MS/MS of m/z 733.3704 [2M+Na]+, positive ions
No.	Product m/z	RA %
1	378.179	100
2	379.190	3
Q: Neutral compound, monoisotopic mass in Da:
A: 355.1896
Q: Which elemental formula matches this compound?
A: C20H25N3O3
Q: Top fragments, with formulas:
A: 378.179 C20H25N3NaO3+
Q: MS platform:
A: Bruker timsTOF Pro 2
Q: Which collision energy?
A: 20 eV
Q: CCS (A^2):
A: 276.0
